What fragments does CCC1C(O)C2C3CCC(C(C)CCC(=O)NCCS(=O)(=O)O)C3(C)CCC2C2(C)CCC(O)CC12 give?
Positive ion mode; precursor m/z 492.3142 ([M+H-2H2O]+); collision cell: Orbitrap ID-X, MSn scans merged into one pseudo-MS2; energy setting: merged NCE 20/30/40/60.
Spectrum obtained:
strong (>30%): 81.0695 [C6H9+] 95.0852 [C7H11+] 126.0216 [C2H8NO3S+] 189.1636 [C14H21+] 229.1950 [C17H25+] 492.3136 [C28H46NO4S+]
medium (5-30%): 44.0495 [C2H6N+] 93.0696 [C7H9+] 107.0851 [C8H11+] 121.1008 [C9H13+] 133.1009 [C10H13+] 147.1165 [C11H15+] 177.1635 [C13H21+] 203.1793 [C15H23+] 243.2104 [C18H27+] 367.2991 [C26H39O+]
